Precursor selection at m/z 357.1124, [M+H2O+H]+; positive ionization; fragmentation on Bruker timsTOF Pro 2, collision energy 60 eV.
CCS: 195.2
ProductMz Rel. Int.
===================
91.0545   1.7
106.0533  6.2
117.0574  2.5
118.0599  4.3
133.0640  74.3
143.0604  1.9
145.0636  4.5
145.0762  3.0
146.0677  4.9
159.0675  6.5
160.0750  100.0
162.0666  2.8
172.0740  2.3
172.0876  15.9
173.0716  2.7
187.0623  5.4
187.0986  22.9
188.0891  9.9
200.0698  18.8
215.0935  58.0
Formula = C15H18N2O5S
Fragments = 160.0750 C10H10NO+, 159.0675 C10H9NO+, 145.0636 C10H9O+
Smiles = CC(=O)N1CCc2ccc(S(=O)(=O)N3CCC(C(=O)O)C3)cc21
Name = 1-[(1-acetyl-2,3-dihydro-1H-indol-6-yl)sulfonyl]pyrrolidine-3-carboxylic acid
